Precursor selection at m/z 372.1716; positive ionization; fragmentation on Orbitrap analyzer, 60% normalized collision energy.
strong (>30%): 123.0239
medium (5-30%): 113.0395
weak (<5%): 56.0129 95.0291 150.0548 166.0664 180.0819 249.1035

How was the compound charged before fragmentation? [M+H]+
Best-fit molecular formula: C20H22FN3O3
SMILES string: N1(C(=O)c2cccc(F)c2)CCCN(C(=O)Nc2ccccc2OC)CC1
